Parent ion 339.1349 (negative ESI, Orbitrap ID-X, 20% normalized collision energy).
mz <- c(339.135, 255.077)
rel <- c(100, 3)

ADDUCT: [M-H]-
FORMULA: C19H20N2O4
GROUPS: amide; ketone; benzene ring; pyridine
SMILES: CC(=O)c1cccc(NC(=O)c2ccc(OC3CCOCC3)nc2)c1
